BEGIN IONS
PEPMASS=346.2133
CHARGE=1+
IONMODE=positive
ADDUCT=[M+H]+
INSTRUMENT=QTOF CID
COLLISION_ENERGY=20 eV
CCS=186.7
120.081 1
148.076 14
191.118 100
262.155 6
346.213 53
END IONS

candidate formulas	C12H27N9OS (+0.3 ppm), C19H27N3O3 (+2.3 ppm), C12H24FN9O2 (+6.7 ppm); 26 CHNOPSFCl formulas within 10 ppm
formula	C19H27N3O3
fragments	262.155 C14H20N3O2+, 191.118 C11H15N2O+, 148.076 C9H10NO+
groups	amide, tertiary amine, benzene ring, morpholine
smiles	O=C(NC)c1ccc(CN(C)CC(=O)N2CCOCC2C2CC2)cc1
name	4-({[2-(3-cyclopropylmorpholin-4-yl)-2-oxoethyl](methyl)amino}methyl)-N-methylbenzamide
